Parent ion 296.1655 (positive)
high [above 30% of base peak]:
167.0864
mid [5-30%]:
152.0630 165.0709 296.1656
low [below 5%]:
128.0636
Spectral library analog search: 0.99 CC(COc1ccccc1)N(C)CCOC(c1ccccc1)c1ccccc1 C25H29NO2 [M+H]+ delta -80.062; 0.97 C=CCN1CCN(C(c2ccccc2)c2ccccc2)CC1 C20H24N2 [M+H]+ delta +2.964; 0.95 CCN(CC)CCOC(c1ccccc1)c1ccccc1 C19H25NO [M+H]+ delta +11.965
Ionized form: [M+H]+
Provide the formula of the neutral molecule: C19H21NO2
Precursor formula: C19H22NO2+
Interpreted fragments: 167.0864 C13H11+, 165.0709 C13H9+, 152.0630 C12H8+
Any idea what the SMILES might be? O=C(O)C1CCCN(Cc2ccc(-c3ccccc3)cc2)C1
Identify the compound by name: 1-({[1,1'-biphenyl]-4-yl}methyl)piperidine-3-carboxylic acid
Instrument: Bruker timsTOF Pro 2
Collision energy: 20/40/60 eV combined
Collision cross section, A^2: 178.6
